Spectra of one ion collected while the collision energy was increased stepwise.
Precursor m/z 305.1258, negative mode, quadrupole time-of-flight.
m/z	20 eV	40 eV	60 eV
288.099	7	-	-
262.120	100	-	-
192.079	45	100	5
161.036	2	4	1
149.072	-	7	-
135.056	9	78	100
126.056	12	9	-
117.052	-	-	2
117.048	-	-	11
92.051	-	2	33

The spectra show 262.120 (C13H16N3O3-) as the strongest signal at low energy, with 135.056 (C7H7N2O-) taking its place at high energy.
1. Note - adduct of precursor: [M-H]-
2. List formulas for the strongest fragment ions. 262.120 C13H16N3O3-; 192.079 C9H10N3O2-; 135.056 C7H7N2O-; 126.056 C6H8NO2-; 117.048 C7H5N2-; 92.051 C6H6N-
3. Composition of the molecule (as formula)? C14H18N4O4
4. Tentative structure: CCCC(=O)NCC(=O)Nc1cccc(C(=O)NC(N)=O)c1
